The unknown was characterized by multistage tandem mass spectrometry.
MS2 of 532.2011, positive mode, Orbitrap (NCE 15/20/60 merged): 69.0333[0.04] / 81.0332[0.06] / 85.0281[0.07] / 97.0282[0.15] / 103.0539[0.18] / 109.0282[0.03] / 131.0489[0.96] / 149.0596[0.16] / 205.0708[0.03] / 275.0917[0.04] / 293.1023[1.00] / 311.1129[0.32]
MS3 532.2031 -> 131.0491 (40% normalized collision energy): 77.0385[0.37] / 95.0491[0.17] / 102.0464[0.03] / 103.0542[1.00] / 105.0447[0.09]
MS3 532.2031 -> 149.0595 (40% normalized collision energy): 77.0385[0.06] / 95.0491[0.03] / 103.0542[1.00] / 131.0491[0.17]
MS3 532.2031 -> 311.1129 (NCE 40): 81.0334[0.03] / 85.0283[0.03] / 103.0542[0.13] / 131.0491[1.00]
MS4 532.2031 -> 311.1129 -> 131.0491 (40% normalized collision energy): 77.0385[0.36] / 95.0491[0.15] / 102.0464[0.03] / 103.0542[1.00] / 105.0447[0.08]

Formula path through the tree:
C23H34NO13+ -(C14H27NO12)-> C9H7O+
C23H34NO13+ -(C14H25NO11)-> C9H9O2+
C23H34NO13+ -(C8H15NO6)-> C15H19O7+ -(C6H12O6)-> C9H7O+
Adduct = [M+NH4]+
Formula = C23H30O13
Class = Phenylpropanoids and polyketides > Cinnamic acids and derivatives > Cinnamic acid esters
Smiles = CC(=O)OC1C(CO)OC(CO)(OC2OC(COC(=O)C=Cc3ccccc3)C(O)C(O)C2O)C1O
